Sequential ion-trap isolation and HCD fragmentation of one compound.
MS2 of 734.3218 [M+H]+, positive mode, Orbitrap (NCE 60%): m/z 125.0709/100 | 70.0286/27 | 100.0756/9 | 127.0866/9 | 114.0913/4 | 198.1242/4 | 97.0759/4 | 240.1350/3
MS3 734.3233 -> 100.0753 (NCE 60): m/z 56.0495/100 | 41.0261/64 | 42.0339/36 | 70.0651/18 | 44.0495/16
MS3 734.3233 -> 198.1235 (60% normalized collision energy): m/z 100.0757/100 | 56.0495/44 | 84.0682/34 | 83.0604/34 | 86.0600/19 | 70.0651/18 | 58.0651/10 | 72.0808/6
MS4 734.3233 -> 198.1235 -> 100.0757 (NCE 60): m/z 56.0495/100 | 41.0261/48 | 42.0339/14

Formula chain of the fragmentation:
C40H50Cl2N5O4+ -(C35H40Cl2N4O3)-> C5H10NO+
C40H50Cl2N5O4+ -(C31H34Cl2N2O2)-> C9H16N3O2+ -(C4H6N2O)-> C5H10NO+
FORMULA	C40H49Cl2N5O4
CLASS	Phenylpropanoids and polyketides > Stilbenes
SMILES	CCOc1cc(C(C)(C)C)ccc1C1=NC(C)(c2ccc(Cl)cc2)C(C)(c2ccc(Cl)cc2)N1C(=O)N1CCN(CC(=O)N2CCOCC2)CC1
